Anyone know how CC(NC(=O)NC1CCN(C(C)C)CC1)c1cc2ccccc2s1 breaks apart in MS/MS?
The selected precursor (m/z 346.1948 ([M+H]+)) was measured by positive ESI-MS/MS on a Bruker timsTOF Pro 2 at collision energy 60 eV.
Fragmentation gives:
m/z INTENSITY
84.0810 14
115.0543 9
117.0704 23
126.1280 10
127.0546 8
128.0625 100
161.0425 63
163.0393 4
CCS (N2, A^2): 184.4
